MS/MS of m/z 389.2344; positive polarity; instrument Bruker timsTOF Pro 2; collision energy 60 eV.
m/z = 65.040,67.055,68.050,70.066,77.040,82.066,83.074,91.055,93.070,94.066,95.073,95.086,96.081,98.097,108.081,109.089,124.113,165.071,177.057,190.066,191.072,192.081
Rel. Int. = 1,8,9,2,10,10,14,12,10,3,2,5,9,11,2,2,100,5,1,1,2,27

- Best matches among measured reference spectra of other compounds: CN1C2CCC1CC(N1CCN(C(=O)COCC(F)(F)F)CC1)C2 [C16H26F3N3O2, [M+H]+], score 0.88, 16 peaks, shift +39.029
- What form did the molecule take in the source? [M+H]+
- Which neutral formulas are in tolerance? C24H28N4O (+2.1 ppm), C12H32N6O8 (-2.7 ppm), C17H25FN10 (+6.1 ppm), C16H35F2N2O4P (-8.1 ppm), C17H33N4O4P (+8.2 ppm); 53 CHNOPSFCl formulas within 10 ppm
- Molecular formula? C24H28N4O
- MS2 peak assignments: 192.081 C14H10N+, 124.113 C8H14N+, 98.097 C6H12N+, 93.070 C7H9+, 91.055 C7H7+, 83.074 C5H9N+, 82.066 C5H8N+, 77.040 C6H5+
- Hallmark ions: 91.055 = benzyl/tropylium, 77.040 = phenyl
- What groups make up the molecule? tertiary amine, nitrile, urea, benzene ring, piperidine, pyrrolidine
- Give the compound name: 1-({2'-cyano-[1,1'-biphenyl]-4-yl}methyl)-3-methyl-3-{8-methyl-8-azabicyclo[3.2.1]octan-3-yl}urea
- Any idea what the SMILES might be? C1C(N(C)C(=O)NCc2ccc(-c3ccccc3C#N)cc2)CC2CCC1N2C
